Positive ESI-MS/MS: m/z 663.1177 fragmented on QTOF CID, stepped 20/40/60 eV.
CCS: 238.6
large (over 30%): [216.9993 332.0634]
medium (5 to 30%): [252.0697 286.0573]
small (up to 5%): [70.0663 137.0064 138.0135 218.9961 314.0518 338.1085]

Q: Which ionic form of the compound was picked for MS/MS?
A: [2M+H]+
Q: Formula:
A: C13H17NO5S2
Q: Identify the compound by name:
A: 1-[4-(methanesulfonylmethyl)-5-methylthiophene-2-carbonyl]pyrrolidine-2-carboxylic acid
Q: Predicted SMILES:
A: Cc1sc(C(=O)N2CCCC2C(=O)O)cc1CS(C)(=O)=O
